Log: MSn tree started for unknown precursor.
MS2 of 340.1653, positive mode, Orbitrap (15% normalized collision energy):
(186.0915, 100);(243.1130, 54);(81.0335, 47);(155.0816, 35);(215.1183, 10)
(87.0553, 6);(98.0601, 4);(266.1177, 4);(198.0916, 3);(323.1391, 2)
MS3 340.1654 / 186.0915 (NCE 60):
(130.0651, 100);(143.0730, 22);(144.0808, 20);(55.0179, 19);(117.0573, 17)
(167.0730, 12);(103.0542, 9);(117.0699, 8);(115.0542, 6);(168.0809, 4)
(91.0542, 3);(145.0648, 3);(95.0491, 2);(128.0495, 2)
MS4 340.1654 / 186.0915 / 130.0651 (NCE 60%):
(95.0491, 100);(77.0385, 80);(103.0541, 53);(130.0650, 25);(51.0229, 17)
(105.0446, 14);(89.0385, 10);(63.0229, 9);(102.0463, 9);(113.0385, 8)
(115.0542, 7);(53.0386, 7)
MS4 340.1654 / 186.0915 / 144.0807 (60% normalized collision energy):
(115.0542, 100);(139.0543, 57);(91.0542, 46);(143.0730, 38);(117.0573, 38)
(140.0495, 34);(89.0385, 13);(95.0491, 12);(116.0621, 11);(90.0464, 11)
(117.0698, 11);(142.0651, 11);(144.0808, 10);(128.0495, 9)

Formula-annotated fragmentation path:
C19H22N3O3+, minus C7H10N2O2 gives C12H12NO+, minus C3H4O gives C9H8N+
C19H22N3O3+, minus C7H10N2O2 gives C12H12NO+, minus C2H2O gives C10H10N+
Q: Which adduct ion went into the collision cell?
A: [M+H]+
Q: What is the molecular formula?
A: C19H21N3O3
Q: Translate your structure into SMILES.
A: O=C(CCCc1c[nH]c2ccccc12)NCC(=O)NCc1ccco1
